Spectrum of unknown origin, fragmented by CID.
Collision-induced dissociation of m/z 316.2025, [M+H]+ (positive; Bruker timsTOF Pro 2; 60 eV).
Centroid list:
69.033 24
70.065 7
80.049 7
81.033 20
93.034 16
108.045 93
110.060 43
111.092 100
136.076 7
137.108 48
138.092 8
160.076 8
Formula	C18H25N3O2
Groups	amide, benzene ring, pyrazole
Smiles	n1(C(C)CC(=O)Nc2ccc(OCC)cc2)nc(C)c(C)c1C
